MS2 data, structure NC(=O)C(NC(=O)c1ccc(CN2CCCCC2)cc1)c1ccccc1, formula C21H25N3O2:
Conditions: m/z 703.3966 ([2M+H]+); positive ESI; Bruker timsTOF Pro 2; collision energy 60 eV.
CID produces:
strong (>30%): 352.2023
medium (5-30%): 202.1235 222.0925 224.1081 267.1140 307.1795
weak (<5%): 118.0412 119.0511 149.0702 162.0554 182.1081 206.0970 250.0848
Ion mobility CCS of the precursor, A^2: 269.3
